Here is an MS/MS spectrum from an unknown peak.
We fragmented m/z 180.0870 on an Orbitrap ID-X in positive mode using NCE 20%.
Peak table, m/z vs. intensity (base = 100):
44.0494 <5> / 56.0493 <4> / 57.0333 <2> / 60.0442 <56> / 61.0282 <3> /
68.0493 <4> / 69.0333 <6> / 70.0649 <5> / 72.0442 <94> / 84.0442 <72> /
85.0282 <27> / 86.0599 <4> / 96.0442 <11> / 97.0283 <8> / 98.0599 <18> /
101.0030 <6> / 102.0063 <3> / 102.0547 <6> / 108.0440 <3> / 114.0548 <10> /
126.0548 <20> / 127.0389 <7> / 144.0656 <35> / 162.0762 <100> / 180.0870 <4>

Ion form [M+H]+; neutral M computed as 180.0870 - 1.0073 = 179.0797.
Against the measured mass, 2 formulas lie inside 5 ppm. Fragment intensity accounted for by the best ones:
C6H13NO5 +2.0 ppm, 55%
C7H17NS2 -2.9 ppm, 3%
Anyone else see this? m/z 162.0762 fits C6H12NO4+ from C6H13NO5 but nothing from C7H17NS2.
Preferred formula C6H13NO5 -- +2.0 ppm, RDBE 1, strongest fragment support.
Going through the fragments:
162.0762 C6H12NO4+, loss of water (H2O)
144.0656 C6H10NO3+, loss of two waters (H4O2)
126.0548 C6H8NO2+, loss of H6O3
85.0282 C4H5O2+, loss of C2H9NO3
84.0442 C4H6NO+, loss of C2H8O4
72.0442 C3H6NO+, loss of C3H8O4
60.0442 C2H6NO+, loss of C4H8O4
Record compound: 2-Amino-2-Deoxy-D-Glucopyranose [C6H13NO5] NC1C(O)OC(CO)C(O)C1O
Positional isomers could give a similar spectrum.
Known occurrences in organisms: Escherichia coli
